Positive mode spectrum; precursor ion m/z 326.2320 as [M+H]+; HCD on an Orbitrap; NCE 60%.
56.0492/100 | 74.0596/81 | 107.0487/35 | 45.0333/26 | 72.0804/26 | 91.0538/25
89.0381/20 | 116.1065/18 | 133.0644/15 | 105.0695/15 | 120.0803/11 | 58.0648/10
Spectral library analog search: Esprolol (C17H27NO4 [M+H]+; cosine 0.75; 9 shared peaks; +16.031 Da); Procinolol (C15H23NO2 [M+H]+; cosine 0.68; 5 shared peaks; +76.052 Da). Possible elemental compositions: C13H32ClN5O2 (+0.8 ppm), C16H33F2NOS (-1.1 ppm), C18H31NO4 (-1.8 ppm), C19H32FNS (+2.4 ppm), C11H31N7O2S (-3.9 ppm); 7 CHNOPSFCl formulas within 5 ppm. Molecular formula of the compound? C18H31NO4. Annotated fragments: 107.0487 C7H7O+, 74.0596 C3H8NO+, 72.0804 C4H10N+, 56.0492 C3H6N+, 45.0333 C2H5O+. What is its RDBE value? 4. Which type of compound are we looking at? Benzenoids > Benzene and substituted derivatives > Benzylethers. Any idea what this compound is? Bisoprolol. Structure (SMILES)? CC(C)NCC(O)COc1ccc(COCCOC(C)C)cc1.
